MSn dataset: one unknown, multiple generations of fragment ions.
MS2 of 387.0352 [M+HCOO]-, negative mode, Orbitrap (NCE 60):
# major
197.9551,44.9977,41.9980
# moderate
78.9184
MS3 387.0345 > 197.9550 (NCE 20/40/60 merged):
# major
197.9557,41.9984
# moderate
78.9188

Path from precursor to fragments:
C18H16BrN2O3- -(C11H11NO2)-> C7H5BrNO-
{"formula": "C17H15BrN2O", "smiles": "Cc1cc2cc(CNC(=O)c3ccc(Br)cc3)ccc2[nH]1"}
